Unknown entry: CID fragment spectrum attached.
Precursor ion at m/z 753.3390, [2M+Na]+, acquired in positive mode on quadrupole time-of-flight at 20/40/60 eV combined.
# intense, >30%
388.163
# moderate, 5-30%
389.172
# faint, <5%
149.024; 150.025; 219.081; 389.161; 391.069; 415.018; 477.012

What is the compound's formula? C21H23N3O3. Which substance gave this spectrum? N-[(4-carbamoylphenyl)methyl]-1-(2-phenylacetyl)pyrrolidine-2-carboxamide. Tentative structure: NC(=O)c1ccc(CNC(=O)C2CCCN2C(=O)Cc2ccccc2)cc1.
